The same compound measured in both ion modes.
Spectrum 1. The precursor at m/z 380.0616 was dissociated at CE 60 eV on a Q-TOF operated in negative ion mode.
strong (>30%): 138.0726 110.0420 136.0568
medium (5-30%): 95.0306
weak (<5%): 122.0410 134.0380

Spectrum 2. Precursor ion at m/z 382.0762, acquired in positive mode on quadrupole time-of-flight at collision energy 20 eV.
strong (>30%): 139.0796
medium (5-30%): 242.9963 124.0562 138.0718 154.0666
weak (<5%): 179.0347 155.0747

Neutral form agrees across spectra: 381.0689 from 380.0616 as [M-H]-; 381.0689 from 382.0762 as [M+H]+.
FORMULA	C17H16FNO6S
FRAGMENTS	from the [M+H]+ precursor, 242.9963 C9H7O6S+, 138.0718 C8H9FN+, 124.0562 C7H7FN+
SMILES	CCN(c1cccc(F)c1)S(=O)(=O)c1cc2c(c(C(=O)O)c1)OCCO2
